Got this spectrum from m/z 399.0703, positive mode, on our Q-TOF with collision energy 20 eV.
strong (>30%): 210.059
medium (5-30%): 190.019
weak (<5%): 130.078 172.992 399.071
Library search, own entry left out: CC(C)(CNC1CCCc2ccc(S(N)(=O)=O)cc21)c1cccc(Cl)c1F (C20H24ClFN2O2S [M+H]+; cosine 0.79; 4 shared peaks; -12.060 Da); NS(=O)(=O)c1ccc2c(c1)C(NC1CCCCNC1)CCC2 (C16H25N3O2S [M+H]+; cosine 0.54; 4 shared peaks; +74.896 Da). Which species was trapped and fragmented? [M+H]+. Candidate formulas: C18H20Cl2N2O2S (+1.9 ppm), C13H14N6O7S (-3.6 ppm), C19H12F2N4O2S (-4.7 ppm), C16H13F3N4O3S (-7.6 ppm), C14H16Cl2N8S (+8.7 ppm); 242 CHNOPSFCl formulas within 10 ppm. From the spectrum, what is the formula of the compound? C18H20Cl2N2O2S. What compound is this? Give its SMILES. NS(=O)(=O)c1ccc2c(c1)C(NCCc1cc(Cl)cc(Cl)c1)CCC2.
